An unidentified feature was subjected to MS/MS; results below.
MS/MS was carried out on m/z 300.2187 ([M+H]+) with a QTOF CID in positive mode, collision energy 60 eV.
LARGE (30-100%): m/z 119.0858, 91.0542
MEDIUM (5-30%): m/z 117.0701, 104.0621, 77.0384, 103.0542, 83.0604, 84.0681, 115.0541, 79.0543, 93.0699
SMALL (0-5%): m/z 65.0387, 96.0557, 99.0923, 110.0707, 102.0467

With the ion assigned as [M+H]+, the free molecule has mass 300.2187 - 1.0073 = 299.2114.
Tolerance 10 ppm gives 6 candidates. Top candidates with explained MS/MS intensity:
C17H25N5 +1.4 ppm, 100%
C14H26FN5O -2.4 ppm, 85%
C16H30ClN3 -4.7 ppm, 16%
C14H29N5S -9.8 ppm, 84%
Going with C17H25N5 here - most fragments fit it, +1.4 ppm off, RDBE 8.
Fragment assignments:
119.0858 C9H11+, loss of C8H15N5
117.0701 C9H9+, loss of C8H17N5
104.0621 C8H8+, loss of C9H18N5
103.0542 C8H7+, loss of C9H19N5
91.0542 C7H7+, loss of C10H19N5; benzyl/tropylium
83.0604 C4H7N2+, loss of C13H19N3
77.0384 C6H5+, loss of C11H21N5; phenyl
Fragment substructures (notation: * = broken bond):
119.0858 *Cc1c(C)cccc1C
117.0701 *Cc1c(C)cccc1C
104.0621 *c1c(C)cccc1C
103.0542 *c1c(C)cccc1C
The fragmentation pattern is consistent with Cc1nc(CN2CCN(Cc3c(C)cccc3C)CC2)n[nH]1, formula C17H25N5.
